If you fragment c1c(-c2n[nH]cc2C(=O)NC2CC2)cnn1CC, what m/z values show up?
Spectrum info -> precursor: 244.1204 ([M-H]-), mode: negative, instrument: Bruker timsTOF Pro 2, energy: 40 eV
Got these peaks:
+++ [above 30% of base peak]: [105.033; 131.036 [C6H3N4-]; 132.045]
++ [5-30%]: [106.042 [C5H4N3-]; 120.059 [C6H6N3-]; 132.071; 133.028 [C6H3N3O-]; 159.031 [C7H3N4O-]; 161.085 [C8H9N4-]; 162.066]
+ [below 5%]: [81.045 [C4H5N2-]; 134.073 [C7H8N3-]]
